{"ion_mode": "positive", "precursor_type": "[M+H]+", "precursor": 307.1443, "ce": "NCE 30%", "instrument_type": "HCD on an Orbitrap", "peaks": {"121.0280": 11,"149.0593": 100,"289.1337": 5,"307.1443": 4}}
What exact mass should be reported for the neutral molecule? 306.1368. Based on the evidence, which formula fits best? C19H18N2O2. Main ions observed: 289.1337 C19H17N2O+; 149.0593 C9H9O2+; 121.0280 C7H5O2+. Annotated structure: CCOc1ccc(C(=O)Nc2cccc3ccc(C)nc23)cc1. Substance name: 4-ethoxy-N-(2-methylquinolin-8-yl)benzamide.
